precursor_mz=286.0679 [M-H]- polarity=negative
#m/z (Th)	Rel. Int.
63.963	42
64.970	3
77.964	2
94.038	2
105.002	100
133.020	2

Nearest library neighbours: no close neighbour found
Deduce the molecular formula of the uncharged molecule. C13H18ClNO2S
Product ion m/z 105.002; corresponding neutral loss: C10H12ClN
Inferred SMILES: CC(C)C(NS(=O)(=O)C1CC1)c1ccccc1Cl
Name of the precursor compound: N-[1-(2-chlorophenyl)-2-methylpropyl]cyclopropanesulfonamide
MS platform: Bruker timsTOF Pro 2
CE: 60 eV
Collision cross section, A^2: 162.0
